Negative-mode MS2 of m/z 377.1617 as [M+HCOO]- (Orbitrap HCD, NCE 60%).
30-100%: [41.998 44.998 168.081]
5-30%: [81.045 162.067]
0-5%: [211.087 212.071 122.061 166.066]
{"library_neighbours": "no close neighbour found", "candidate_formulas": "C12H21F5N4O (-0.2 ppm), C20H20N4O (-0.6 ppm), C19H24O5 (+3.4 ppm), C13H26F2O7 (-3.5 ppm), C8H23F2N8O2P (-4.4 ppm); 23 CHNOPSFCl formulas within 5 ppm", "formula": "C20H20N4O", "groups": "amide; benzene ring; pyridine; imidazole", "smiles": "O=C(NC1CCc2nc[nH]c2C1)c1cc(C2CC2)nc2ccccc12"}
